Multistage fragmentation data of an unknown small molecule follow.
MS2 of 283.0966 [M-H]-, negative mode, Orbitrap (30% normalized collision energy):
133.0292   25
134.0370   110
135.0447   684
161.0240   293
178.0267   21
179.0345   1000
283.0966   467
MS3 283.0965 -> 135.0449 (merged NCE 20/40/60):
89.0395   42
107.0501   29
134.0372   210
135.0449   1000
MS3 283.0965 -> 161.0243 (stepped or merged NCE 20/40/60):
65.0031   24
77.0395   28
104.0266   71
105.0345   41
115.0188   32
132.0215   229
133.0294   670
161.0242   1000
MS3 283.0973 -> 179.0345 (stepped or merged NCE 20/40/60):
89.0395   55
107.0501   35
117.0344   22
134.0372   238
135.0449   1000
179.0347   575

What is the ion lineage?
C17H15O4- -(C9H8O2)-> C8H7O2-
C17H15O4- -(C8H10O)-> C9H5O3-
C17H15O4- -(C8H8)-> C9H7O4-
Give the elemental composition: C17H16O4. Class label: Phenylpropanoids and polyketides > Cinnamic acids and derivatives > Hydroxycinnamic acids and derivatives. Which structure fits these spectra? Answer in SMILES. c1(O)cc(C=CC(=O)OCCc2ccccc2)ccc1O. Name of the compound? Caffeic acid phenethyl ester. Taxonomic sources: Populus violascens, Populus szechuanica, among others.
